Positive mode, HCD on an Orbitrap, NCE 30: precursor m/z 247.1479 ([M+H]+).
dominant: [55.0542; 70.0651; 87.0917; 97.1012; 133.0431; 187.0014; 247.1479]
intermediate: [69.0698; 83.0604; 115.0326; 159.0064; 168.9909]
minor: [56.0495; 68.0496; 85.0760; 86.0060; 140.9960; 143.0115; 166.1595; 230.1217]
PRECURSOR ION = C11H23N2O2S+
FRAGMENTS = 133.0431 C4H9N2OS+; 115.0326 C4H7N2S+; 97.1012 C7H13+; 87.0917 C4H11N2+; 83.0604 C4H7N2+; 70.0651 C4H8N+; 69.0698 C5H9+; 55.0542 C4H7+
DIAGNOSTIC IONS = 70.0651 = pyrrolinium (proline/pyrrolidine immonium)
FORMULA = C11H22N2O2S
RDBE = 2
GROUPS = primary amine; sulfonamide; pyrrolidine
NAME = (3R)-1-cyclohexylmethanesulfonylpyrrolidin-3-amine
SMILES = NC1CCN(S(=O)(=O)CC2CCCCC2)C1
